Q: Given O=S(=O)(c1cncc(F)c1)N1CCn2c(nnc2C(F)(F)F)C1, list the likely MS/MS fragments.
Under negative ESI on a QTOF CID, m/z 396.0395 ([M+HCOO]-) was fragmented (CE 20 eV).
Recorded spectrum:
Intense (> 30 %): 159.9873 | Moderate (5–30 %): 96.0250 | Faint (≤ 5 %): 350.0344
CCS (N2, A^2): 172.7
